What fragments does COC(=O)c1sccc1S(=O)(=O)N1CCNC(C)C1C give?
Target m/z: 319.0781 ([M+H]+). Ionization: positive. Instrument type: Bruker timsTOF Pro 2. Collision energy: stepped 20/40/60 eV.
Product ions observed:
30-100%: 319.0788 [C12H19N2O4S2+] / 99.0921 [C5H11N2+]
5-30%: 287.0525 [C11H15N2O3S2+] / 215.9788 [C7H6NO3S2+] / 204.9629 [C6H5O4S2+] / 113.1078 [C6H13N2+] / 171.9526 [C5H2NO2S2+] / 125.9774 [C5H2O2S+] / 174.9521 [C5H3O3S2+]
0-5%: 123.9856 / 189.9633 [C5H4NO3S2+] / 248.0050 [C8H10NO4S2+] / 72.0815 [C4H10N+] / 70.0658 [C4H8N+] / 158.9572 [C5H3O2S2+] / 152.0168
Ion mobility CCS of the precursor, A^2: 168.9
